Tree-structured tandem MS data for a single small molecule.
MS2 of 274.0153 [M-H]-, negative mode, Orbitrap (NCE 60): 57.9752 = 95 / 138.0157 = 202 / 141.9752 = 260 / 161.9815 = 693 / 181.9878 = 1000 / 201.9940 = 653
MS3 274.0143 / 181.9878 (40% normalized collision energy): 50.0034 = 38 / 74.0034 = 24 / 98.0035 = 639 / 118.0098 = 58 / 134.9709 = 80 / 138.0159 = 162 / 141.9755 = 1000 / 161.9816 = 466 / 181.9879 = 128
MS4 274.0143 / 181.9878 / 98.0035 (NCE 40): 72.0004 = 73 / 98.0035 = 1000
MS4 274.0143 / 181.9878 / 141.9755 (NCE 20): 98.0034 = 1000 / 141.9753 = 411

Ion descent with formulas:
C11H7F3NO2S-, minus C3H5FO2 gives C8H2F2NS-
- Provide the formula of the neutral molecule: C11H8F3NO2S
- Molecular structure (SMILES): OC(=O)CCc1nc2cc(C(F)(F)F)ccc2s1
- What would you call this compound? 3-[5-(trifluoromethyl)-1,3-benzothiazol-2-yl]propanoic acid
